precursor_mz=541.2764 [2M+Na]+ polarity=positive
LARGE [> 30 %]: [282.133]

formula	C13H17N5O
fragments	282.133 C13H17N5NaO+
instrument	Bruker timsTOF Pro 2
collision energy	stepped 20/40/60 eV
ccs	236.9
